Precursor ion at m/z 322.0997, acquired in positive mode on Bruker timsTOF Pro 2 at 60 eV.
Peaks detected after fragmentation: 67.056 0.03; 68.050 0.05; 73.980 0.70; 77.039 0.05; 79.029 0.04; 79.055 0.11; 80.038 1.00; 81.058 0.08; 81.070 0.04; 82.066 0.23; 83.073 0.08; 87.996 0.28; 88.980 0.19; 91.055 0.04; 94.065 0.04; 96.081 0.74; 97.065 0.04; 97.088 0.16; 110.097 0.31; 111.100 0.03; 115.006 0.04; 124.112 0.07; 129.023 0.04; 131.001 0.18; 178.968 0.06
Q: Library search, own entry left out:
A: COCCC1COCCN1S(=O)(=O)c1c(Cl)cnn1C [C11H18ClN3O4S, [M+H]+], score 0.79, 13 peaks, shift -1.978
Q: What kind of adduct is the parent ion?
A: [M+H]+
Q: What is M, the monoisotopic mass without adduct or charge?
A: 321.0914
Q: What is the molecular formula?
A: C12H20ClN3O3S
Q: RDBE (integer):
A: 4
Q: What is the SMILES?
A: CCC1(CO)CCCN(S(=O)(=O)c2c(Cl)cnn2C)C1
Q: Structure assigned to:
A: {1-[(4-chloro-1-methyl-1H-pyrazol-5-yl)sulfonyl]-3-ethylpiperidin-3-yl}methanol
